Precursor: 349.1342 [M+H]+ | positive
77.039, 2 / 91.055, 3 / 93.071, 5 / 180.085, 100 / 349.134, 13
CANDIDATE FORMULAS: C16H18ClFN6 (+1.1 ppm), C16H26ClO4P (+3.4 ppm), C16H20N4O3S (+3.8 ppm), C14H22FN2O5P (+5.4 ppm); 85 CHNOPSFCl formulas within 10 ppm
FORMULA: C16H20N4O3S
SMILES: CC(NC(=O)c1c(C(=O)O)cnn1C)c1nc2c(s1)CCCCC2
INSTRUMENT: Bruker timsTOF Pro 2
COLLISION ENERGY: stepped 20/40/60 eV
CCS: 181.2
